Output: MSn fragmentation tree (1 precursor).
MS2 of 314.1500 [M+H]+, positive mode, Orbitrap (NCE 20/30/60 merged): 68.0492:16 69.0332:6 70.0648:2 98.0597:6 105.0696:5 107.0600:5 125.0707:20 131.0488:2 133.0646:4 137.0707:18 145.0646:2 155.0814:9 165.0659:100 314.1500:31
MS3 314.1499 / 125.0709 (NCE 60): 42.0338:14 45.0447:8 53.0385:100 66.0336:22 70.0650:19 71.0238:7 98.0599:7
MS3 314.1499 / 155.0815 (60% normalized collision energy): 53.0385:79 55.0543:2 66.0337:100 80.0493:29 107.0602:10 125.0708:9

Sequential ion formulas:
C17H20N3O3+, minus C11H11NO2 gives C6H9N2O+
Elemental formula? C17H19N3O3. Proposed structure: c1(C)ncn(CC(=O)NCC2COc3ccccc32)c(=O)c1C.
